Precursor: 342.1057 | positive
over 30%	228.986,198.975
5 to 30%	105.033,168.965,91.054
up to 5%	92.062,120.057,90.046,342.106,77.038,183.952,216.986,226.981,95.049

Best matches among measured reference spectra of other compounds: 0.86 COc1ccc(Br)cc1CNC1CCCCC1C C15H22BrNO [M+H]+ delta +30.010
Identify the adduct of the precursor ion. [M+H]+
Enter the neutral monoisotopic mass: 341.0990
MolecularFormula: C16H24BrNO2
Peak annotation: 228.986 C9H10BrO2+, 198.975 C8H8BrO+, 105.033 C7H5O+
Neutral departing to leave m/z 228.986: C7H15N
Which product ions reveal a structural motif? 91.054 = benzyl/tropylium, 77.038 = phenyl
Structure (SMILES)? COc1cc(OC)c(CNC2CCCCCC2)cc1Br
Known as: N-(5-bromo-2,4-dimethoxybenzyl)cycloheptanamine
Which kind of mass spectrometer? Orbitrap ID-X
Energy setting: stepped or merged NCE 15/20/60
